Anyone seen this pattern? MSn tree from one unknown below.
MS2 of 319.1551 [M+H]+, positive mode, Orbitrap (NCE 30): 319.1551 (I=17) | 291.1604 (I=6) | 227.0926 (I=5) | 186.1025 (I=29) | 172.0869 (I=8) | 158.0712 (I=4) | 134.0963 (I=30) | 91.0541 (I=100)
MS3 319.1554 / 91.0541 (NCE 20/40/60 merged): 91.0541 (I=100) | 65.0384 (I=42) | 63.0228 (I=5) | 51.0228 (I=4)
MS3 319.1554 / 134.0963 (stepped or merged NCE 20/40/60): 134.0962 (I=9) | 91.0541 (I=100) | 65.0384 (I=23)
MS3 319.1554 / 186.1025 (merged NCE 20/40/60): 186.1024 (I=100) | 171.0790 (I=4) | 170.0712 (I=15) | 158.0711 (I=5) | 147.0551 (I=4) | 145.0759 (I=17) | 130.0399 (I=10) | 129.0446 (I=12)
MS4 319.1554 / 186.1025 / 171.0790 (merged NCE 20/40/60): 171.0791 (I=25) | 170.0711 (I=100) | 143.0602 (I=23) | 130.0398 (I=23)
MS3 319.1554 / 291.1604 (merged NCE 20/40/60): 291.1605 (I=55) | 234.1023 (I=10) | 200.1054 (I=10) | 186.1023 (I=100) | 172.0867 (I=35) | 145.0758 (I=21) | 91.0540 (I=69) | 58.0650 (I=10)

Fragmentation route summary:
C19H19N4O+, minus C12H12N4O gives C7H7+
C19H19N4O+, minus C10H7N3O gives C9H12N+
C19H19N4O+, minus C8H7NO gives C11H12N3+, minus CH3 gives C10H9N3+
C19H19N4O+, minus CO gives C18H19N4+
1. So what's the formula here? C19H18N4O
2. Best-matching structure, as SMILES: c12ccccc1nc(N1CCN(Cc3ccccc3)C(=O)C1)cn2
